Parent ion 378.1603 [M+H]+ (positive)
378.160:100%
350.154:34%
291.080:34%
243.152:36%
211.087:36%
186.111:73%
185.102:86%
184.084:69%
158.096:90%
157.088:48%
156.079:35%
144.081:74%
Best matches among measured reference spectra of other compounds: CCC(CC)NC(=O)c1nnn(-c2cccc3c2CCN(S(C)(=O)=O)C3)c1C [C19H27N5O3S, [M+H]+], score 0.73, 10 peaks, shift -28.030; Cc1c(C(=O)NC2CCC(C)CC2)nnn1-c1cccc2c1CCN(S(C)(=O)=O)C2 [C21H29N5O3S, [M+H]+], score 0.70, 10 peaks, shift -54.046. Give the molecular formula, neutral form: C17H23N5O3S. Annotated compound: 1-(2-methanesulfonyl-1,2,3,4-tetrahydroisoquinolin-5-yl)-5-methyl-N-propyl-1H-1,2,3-triazole-4-carboxamide. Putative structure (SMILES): CCCNC(=O)c1nnn(-c2cccc3c2CCN(S(C)(=O)=O)C3)c1C. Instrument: Bruker timsTOF Pro 2. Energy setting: stepped 20/40/60 eV. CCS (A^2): 190.7.
